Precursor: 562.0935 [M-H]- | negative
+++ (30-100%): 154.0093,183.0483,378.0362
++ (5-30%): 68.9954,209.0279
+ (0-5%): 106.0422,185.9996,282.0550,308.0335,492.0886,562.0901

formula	C25H20F7NO4S
smiles	CCS(=O)(=O)c1ccc(CC(=O)Nc2ccc(-c3ccc(C(O)(C(F)(F)F)C(F)(F)F)cc3F)cc2)cc1
instrument	Orbitrap ID-X
collision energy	stepped or merged NCE 20/30/60
